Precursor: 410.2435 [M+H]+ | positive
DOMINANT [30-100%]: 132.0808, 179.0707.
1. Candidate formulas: C24H31N3O3 (-0.8 ppm), C20H35F3NO2P (+1.2 ppm), C17H37ClN5O2P (-2.7 ppm); 27 CHNOPSFCl formulas within 5 ppm
2. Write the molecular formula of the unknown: C24H31N3O3
3. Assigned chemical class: Benzenoids > Benzene and substituted derivatives > Benzoic acids and derivatives
4. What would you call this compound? Onalespib
5. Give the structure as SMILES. CC(C)c1cc(C(=O)N2Cc3ccc(CN4CCN(C)CC4)cc3C2)c(O)cc1O
6. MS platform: Orbitrap ID-X
7. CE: NCE 60%
